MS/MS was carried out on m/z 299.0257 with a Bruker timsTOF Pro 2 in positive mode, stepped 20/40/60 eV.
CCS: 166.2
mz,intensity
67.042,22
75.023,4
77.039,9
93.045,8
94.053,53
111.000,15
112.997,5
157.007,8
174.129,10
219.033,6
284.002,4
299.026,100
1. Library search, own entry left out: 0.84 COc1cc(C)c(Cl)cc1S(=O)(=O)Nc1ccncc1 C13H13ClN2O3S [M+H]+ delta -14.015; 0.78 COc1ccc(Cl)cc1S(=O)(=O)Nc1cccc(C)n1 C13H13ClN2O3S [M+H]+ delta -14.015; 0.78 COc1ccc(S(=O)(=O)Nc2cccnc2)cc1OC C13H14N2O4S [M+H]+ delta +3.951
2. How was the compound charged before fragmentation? [M+H]+
3. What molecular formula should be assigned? C12H11ClN2O3S
4. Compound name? 5-chloro-2-methoxy-N-(pyridin-4-yl)benzene-1-sulfonamide
5. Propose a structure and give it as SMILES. COc1ccc(Cl)cc1S(=O)(=O)Nc1ccncc1
